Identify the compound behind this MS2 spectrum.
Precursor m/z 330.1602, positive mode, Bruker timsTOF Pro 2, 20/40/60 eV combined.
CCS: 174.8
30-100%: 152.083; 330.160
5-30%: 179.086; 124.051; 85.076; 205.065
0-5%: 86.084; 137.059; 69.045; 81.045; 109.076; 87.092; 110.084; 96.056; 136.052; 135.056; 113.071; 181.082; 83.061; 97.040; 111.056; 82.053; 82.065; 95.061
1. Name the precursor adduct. [M+H]+
2. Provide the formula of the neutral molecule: C13H23N5O3S
3. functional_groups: sulfonamide, urea, piperazine, pyrazole
4. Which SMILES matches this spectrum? CCc1nn(C)cc1NC(=O)N1CCN(S(=O)(=O)CC)CC1
5. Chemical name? 4-(ethanesulfonyl)-N-(3-ethyl-1-methyl-1H-pyrazol-4-yl)piperazine-1-carboxamide
